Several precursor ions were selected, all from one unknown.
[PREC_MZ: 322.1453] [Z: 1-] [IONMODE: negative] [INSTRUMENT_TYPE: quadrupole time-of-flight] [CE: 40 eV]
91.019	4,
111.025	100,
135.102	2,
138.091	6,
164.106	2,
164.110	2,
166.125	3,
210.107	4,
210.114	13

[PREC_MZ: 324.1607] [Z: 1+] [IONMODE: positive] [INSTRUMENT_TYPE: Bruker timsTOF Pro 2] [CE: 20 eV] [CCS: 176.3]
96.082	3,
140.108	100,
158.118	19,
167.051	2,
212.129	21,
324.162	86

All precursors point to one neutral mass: 323.1526 from 322.1453 as [M-H]-, 323.1534 from 324.1607 as [M+H]+.
formula: C17H22FNO4
fragments: from the [M+H]+ precursor, 158.118 C8H16NO2+; 140.108 C8H14NO+; 96.082 C6H10N+
smiles: O=C(O)CCC1CCCN(C(=O)CCOc2ccc(F)cc2)C1
